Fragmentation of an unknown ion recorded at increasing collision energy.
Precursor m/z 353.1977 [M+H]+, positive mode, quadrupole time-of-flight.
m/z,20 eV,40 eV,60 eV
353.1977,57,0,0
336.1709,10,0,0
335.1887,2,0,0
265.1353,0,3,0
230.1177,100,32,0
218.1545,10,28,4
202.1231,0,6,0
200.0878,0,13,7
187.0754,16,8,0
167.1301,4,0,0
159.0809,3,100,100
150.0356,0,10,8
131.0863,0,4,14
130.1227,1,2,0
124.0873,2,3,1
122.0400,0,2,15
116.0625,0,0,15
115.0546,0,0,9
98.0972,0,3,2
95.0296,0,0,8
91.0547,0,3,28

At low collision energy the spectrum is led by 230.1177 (C14H16NO2+); at high energy, 159.0809 (C11H11O+) takes over.
- Main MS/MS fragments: 230.1177 C14H16NO2+, 187.0754 C12H11O2+, 159.0809 C11H11O+, 150.0356 C11H4N+, 131.0863 C10H11+, 116.0625 C9H8+
- Which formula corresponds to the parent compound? C20H24N4O2
- 2D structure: Cc1ccc2c(CC(=O)N3CCNCC3c3cnn(C)c3)coc2c1C
